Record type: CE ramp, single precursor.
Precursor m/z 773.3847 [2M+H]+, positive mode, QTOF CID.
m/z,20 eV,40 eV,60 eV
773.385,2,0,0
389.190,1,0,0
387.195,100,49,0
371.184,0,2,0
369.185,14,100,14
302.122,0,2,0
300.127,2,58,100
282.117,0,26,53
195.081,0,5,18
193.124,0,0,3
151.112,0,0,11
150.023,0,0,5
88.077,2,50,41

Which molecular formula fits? C18H30N2O5S. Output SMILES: C1C2(O)CC3CC(C2)CC1(CC(=O)NCCS(=O)(=O)N1CCOCC1)C3.
